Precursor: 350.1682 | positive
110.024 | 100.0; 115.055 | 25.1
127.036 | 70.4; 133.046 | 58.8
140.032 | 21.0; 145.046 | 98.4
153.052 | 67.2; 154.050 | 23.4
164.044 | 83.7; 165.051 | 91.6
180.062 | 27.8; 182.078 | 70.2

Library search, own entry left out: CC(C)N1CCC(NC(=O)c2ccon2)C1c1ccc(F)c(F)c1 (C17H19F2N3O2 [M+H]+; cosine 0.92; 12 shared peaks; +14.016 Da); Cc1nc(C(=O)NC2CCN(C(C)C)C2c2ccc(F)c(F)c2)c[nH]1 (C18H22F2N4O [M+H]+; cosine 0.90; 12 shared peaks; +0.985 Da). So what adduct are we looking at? [M+H]+. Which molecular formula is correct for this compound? C18H21F2N3O2. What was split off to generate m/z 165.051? C8H15N3O2. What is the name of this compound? N-[2-(3,4-difluorophenyl)-1-(propan-2-yl)pyrrolidin-3-yl]-5-methyl-1,2-oxazole-3-carboxamide. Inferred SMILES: Cc1cc(C(=O)NC2CCN(C(C)C)C2c2ccc(F)c(F)c2)no1. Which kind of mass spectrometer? Bruker timsTOF Pro 2. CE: 60 eV. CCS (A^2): 184.0.
